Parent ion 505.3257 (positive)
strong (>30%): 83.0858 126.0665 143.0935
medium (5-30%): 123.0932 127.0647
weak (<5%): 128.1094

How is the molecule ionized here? [2M+H]+. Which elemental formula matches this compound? C12H20N4O2. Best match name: N-[3-(5-oxo-2,5-dihydro-1H-1,2,4-triazol-3-yl)propyl]cyclohexanecarboxamide. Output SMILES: O=C(NCCCc1n[nH]c(=O)[nH]1)C1CCCCC1. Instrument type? Bruker timsTOF Pro 2. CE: 60 eV. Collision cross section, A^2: 233.5.
